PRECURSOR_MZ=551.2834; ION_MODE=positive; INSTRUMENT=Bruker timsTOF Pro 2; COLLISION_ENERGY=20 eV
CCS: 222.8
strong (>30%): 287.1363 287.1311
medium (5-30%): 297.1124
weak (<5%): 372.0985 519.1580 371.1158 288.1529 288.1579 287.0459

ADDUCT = [2M+Na]+
FORMULA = C14H20N2O3
